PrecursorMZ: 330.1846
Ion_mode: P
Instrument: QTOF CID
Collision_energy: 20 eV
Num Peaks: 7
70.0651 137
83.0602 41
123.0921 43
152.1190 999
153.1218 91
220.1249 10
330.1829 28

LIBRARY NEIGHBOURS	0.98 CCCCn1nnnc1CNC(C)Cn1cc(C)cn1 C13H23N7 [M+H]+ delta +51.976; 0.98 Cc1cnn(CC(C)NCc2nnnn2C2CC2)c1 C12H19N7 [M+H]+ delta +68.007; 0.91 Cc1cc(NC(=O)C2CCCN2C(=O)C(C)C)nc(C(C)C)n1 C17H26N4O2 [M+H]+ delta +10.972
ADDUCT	[M+H]+
FORMULA	C16H20FN7
SMILES	n1nc(CNC(C)Cn2cc(C)cn2)n(-c2cc(C)ccc2F)n1
